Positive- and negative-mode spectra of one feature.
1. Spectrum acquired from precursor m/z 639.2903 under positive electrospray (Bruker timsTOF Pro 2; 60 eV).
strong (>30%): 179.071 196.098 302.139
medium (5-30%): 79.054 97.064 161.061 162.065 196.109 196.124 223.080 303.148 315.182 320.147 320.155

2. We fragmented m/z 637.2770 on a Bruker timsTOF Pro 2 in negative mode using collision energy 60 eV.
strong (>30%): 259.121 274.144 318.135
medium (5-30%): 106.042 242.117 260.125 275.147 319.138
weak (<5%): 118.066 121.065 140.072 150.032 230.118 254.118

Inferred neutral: 319.1415 from 639.2903 as [2M+H]+, 319.1421 from 637.2770 as [2M-H]-
Molecular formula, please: C17H21NO5. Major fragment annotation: from the [2M-H]- precursor, 318.135 C17H20NO5-; 274.144 C16H20NO3-; 242.117 C15H16NO2-; 140.072 C7H10NO2-; 106.042 C7H6O-. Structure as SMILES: COc1cc(C(=O)O)ccc1CCNC(=O)C1CC2CCC1O2.
